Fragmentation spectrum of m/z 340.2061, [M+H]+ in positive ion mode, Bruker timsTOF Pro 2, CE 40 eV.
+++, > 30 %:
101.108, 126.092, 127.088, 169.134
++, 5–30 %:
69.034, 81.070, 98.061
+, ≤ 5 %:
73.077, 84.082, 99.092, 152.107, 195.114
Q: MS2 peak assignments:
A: 169.134 C9H17N2O+; 127.088 C6H11N2O+; 126.092 C7H12NO+; 101.108 C5H13N2+; 69.034 C4H5O+
Q: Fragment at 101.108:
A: C5H13N2+
Q: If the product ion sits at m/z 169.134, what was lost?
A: C8H13NOS
Q: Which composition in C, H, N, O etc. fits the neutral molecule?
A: C17H29N3O2S
Q: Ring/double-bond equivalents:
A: 5
Q: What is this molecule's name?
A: 4-cyclopropanecarbonyl-N-[3-(methylsulfanyl)cyclohexyl]-1,4-diazepane-1-carboxamide
Q: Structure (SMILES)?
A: CSC1CCCC(NC(=O)N2CCCN(C(=O)C3CC3)CC2)C1
